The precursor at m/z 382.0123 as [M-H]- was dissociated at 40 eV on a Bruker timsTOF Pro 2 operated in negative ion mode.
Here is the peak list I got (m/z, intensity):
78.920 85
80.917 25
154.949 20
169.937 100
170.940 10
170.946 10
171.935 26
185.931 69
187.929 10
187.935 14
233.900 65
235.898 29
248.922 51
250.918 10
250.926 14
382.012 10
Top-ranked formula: C16H18BrNO3S. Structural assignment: COc1cc(S(=O)(=O)Nc2c(C)cc(C)cc2C)ccc1Br.
